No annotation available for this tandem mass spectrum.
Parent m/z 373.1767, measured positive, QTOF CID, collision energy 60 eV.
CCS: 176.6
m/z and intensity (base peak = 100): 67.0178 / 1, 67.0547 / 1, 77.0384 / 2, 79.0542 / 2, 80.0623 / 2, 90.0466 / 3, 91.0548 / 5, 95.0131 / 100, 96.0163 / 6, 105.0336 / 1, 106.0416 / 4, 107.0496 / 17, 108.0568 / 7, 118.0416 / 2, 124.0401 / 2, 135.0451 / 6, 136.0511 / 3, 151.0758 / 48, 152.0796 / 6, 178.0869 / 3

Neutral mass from [M+H]+: 373.1767 - 1.0073 = 372.1694 Da.
77 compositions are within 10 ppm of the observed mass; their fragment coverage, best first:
C17H25FN2O6 -0.6 ppm, 99%
C20H24N2O5 +2.4 ppm, 99%
C18H26F2N2O2S +3.0 ppm, 99%
Rather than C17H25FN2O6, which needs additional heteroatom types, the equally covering C20H24N2O5 is selected (+2.4 ppm, RDBE 10).
Main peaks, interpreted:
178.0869 C10H12NO2+, loss of C10H13NO3
151.0758 C9H11O2+, loss of C11H14N2O3
135.0451 C8H7O2+, loss of C12H18N2O3
107.0496 C7H7O+, loss of C13H18N2O4; hydroxybenzyl
106.0416 C7H6O+, loss of C13H19N2O4
95.0131 C5H3O2+, loss of C15H22N2O3
91.0548 C7H7+, loss of C13H18N2O5; benzyl/tropylium
These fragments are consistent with 2-(3,4-dimethoxyphenyl)-N-[1-(furan-3-carbonyl)piperidin-4-yl]acetamide, C20H24N2O5 (COc1ccc(CC(=O)NC2CCN(C(=O)c3ccoc3)CC2)cc1OC).
